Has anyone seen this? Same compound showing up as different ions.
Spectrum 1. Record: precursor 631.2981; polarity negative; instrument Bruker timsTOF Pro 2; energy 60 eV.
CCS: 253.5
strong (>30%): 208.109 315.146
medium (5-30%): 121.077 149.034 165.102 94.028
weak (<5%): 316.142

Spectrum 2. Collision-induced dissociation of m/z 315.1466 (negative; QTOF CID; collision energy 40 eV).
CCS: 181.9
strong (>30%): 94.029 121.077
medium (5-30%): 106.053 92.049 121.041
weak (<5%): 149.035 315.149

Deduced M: 316.1527 from 631.2981 as [2M-H]-, 316.1539 from 315.1466 as [M-H]-.
- Provide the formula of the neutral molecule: C16H20N4O3
- Which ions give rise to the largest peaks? from the [M-H]- precursor, 121.077 C7H9N2-, 121.041 C6H5N2O-, 106.053 C6H6N2-, 94.029 C5H4NO-, 92.049 C6H6N-
- Connectivity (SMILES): CC1Cc2c(nn(C)c2C(=O)NCc2ccc(O)nc2)C(C)O1
